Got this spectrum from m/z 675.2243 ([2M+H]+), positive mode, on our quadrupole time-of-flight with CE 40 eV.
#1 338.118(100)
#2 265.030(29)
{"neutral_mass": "337.1096", "formula": "C15H19N3O4S"}
